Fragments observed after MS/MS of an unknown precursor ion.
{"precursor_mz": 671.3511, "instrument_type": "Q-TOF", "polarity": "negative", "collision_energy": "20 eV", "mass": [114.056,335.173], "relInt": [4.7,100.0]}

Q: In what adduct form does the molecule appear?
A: [2M-H]-
Q: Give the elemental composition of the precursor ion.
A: C32H47N8O8-
Q: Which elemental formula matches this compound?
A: C16H24N4O4
Q: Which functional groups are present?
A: carboxylic acid, urea, pyrrolidine
Q: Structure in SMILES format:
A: CC(NC(=O)N1CCC(C(=O)O)C1)c1nc(C2CCCCC2)no1
